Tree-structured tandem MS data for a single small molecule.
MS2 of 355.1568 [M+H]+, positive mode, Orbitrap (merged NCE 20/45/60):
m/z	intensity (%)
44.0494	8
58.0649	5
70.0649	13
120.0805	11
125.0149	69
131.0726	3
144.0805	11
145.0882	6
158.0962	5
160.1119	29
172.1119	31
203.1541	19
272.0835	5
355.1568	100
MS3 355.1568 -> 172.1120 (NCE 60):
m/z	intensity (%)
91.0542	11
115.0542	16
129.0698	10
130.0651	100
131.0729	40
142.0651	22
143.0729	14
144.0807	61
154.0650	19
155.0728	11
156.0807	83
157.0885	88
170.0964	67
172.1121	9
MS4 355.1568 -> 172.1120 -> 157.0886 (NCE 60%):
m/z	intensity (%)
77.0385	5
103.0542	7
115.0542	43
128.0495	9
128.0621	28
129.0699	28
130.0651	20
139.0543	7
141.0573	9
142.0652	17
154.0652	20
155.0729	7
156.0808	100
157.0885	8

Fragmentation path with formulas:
C21H24ClN2O+ -(C9H10ClNO)-> C12H14N+ -(CH3)-> C11H11N+
formula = C21H23ClN2O
smiles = C12CCN(C)CC1c1cc(C)ccc1N2C(=O)Cc1ccc(Cl)cc1
